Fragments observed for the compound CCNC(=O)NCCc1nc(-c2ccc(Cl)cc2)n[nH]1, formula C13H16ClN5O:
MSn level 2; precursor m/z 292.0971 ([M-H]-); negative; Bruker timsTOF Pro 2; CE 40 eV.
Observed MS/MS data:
m/z | I(rel) | annotation
:--- | :--- | :---
149.0032 | 3 | 
156.0562 | 3 | C9H6N3-
191.0253 | 37 | 
192.0337 | 100 | C9H7ClN3-
221.0599 | 61 | C10H10ClN4-
Ion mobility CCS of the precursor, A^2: 172.2
